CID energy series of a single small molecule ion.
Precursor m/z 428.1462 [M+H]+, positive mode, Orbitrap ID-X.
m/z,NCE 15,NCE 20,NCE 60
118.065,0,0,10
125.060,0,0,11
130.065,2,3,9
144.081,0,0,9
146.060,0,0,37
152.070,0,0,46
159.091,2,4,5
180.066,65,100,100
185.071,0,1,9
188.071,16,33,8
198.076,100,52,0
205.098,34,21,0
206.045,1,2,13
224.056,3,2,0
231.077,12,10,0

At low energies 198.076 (C9H12NO4+) dominates the spectrum; 180.066 (C9H10NO3+) does so at high energies.
1. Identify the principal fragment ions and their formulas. 231.077 C12H11N2O3+; 206.045 C10H8NO4+; 205.098 C11H13N2O2+; 198.076 C9H12NO4+; 188.071 C11H10NO2+; 180.066 C9H10NO3+; 152.070 C8H10NO2+; 146.060 C9H8NO+
2. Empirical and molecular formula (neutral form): C21H21N3O7
3. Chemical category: Organic acids and derivatives > Carboxylic acids and derivatives
4. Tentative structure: COc1cc(NC(=O)NC(Cc2c[nH]c3ccccc23)C(=O)O)c(C(=O)O)cc1OC
